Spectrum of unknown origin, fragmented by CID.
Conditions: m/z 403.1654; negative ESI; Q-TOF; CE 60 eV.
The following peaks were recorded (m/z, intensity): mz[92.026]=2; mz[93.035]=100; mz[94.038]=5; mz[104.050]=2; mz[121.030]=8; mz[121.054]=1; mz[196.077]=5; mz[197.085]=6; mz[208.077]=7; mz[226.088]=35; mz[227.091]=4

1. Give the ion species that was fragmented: [M-H]-
2. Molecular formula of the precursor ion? C24H23N2O4-
3. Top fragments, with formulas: 226.088 C14H12NO2-; 121.030 C7H5O2-; 93.035 C6H5O-
4. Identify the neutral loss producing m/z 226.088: C10H11NO2
5. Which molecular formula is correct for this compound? C24H24N2O4
6. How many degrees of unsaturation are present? 14
7. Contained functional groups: amide, methoxy, benzene ring
8. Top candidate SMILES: COc1ccc(C)cc1NC(=O)COc1ccccc1C(=O)NCc1ccccc1
